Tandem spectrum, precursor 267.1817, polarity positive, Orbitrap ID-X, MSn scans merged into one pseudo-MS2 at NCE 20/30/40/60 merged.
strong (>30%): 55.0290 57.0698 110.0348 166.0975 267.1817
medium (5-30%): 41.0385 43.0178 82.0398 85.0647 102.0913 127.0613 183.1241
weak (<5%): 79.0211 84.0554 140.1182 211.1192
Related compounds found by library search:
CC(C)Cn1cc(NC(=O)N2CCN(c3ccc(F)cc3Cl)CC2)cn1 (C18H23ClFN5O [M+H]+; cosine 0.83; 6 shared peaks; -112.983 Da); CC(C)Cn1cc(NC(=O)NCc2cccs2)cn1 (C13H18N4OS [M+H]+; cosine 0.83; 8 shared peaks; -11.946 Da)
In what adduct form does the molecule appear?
[M+H]+
Top-ranked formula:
C13H22N4O2
Notable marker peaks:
57.0698 = butyl cation
Record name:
1-(3-methyloxolan-3-yl)-3-[1-(2-methylpropyl)-1H-pyrazol-4-yl]urea
Proposed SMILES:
CC(C)Cn1cc(NC(=O)NC2(C)CCOC2)cn1
